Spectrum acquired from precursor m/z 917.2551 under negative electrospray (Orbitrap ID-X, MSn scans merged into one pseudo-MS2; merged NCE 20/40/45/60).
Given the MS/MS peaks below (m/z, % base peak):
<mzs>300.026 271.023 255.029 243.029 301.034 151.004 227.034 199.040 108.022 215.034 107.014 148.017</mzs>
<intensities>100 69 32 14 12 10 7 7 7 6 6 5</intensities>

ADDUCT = [M-H]-
FORMULA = C39H50O25
FRAGMENTS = 301.034 C15H9O7-; 300.026 C15H8O7-; 271.023 C14H7O6-; 255.029 C14H7O5-; 151.004 C7H3O4-; 108.022 C6H4O2-; 107.014 C6H3O2-
RDBE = 15
CLASS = Phenylpropanoids and polyketides > Flavonoids > Flavonoid glycosides
NP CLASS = Shikimates and Phenylpropanoids > Flavonoids > Flavonols
SMILES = CC1OC(OCC2OC(Oc3c(-c4ccc(O)c(O)c4)oc4cc(O)cc(O)c4c3=O)C(OC3OC(C)C(O)C(OC4OC(CO)C(O)C(O)C4O)C3O)C(O)C2O)C(O)C(O)C1O
REPORTED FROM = Monteverdia aquifolia
